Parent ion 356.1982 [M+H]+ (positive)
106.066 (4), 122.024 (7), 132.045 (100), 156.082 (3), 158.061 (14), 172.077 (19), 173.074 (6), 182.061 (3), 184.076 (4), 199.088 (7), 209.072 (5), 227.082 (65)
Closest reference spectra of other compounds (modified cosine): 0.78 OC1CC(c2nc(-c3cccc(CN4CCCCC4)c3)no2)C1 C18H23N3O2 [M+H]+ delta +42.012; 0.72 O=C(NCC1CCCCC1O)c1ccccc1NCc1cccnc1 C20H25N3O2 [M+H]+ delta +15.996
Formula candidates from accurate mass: C15H28F3N3OS (+1.1 ppm), C20H25N3O3 (+3.7 ppm), C14H26N7O2P (+6.7 ppm); 42 CHNOPSFCl formulas within 10 ppm
Deduce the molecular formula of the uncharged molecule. C20H25N3O3
Major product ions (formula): 227.082 C13H11N2O2+; 209.072 C13H9N2O+; 199.088 C12H11N2O+; 172.077 C11H10NO+; 158.061 C10H8NO+; 132.045 C8H6NO+; 122.024 C6H4NO2+; 106.066 C7H8N+
Which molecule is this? N-{3-[(N-ethylacetamido)methyl]phenyl}-6-(propan-2-yloxy)pyridine-3-carboxamide
Resolved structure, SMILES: C(=O)(Nc1cccc(CN(CC)C(C)=O)c1)c1ccc(OC(C)C)nc1
MS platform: Bruker timsTOF Pro 2
Which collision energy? 40 eV
CCS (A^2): 183.5
